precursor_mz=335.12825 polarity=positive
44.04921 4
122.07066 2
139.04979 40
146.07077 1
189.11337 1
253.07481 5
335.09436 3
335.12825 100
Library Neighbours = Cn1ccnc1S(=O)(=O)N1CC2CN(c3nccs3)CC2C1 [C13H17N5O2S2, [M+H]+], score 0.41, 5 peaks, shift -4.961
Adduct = [M+H]+
Neutral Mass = 334.1212
Formula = C14H18N6O2S
Fragments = 253.07481 C10H13N4O2S+; 44.04921 C2H6N+
Smiles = c1(N2CC3CN(S(=O)(=O)c4cnn(C)c4)CC3C2)cnccn1
Instrument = Orbitrap ID-X
Collision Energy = NCE 20
